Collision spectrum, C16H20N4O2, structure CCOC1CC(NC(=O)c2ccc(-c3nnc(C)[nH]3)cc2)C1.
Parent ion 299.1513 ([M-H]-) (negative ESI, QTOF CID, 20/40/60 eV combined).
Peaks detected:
115.030,8 / 157.065,62 / 183.068,4 / 227.095,58 / 299.152,100
